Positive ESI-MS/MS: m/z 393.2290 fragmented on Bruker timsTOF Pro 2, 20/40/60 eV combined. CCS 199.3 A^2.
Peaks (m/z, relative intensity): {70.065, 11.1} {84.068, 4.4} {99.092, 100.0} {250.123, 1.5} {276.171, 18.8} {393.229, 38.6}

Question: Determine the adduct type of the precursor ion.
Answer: [M+H]+
Question: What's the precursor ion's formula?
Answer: C23H29N4O2+
Question: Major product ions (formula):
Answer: 276.171 C15H22N3O2+; 99.092 C5H11N2+; 84.068 C4H8N2+; 70.065 C4H8N+
Question: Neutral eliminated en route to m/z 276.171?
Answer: C8H7N
Question: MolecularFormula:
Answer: C23H28N4O2
Question: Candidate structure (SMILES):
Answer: COc1ccc(C(CNC(=O)C2CNCCN2C)c2c[nH]c3ccccc23)cc1
